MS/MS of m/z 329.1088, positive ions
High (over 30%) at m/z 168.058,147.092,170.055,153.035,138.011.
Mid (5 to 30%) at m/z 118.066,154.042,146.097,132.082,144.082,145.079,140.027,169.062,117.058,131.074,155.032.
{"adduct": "[M+H]+", "formula": "C15H21ClN2O2S", "precursor_ion": "C15H22ClN2O2S+", "groups": "aniline nitrogen, sulfonamide, benzene ring, aryl chloride", "smiles": "CC1(S(=O)(=O)N2CCCN(c3ccccc3Cl)CC2)CC1", "instrument": "Bruker timsTOF Pro 2", "collision_energy": "60 eV", "ccs": "167.6"}
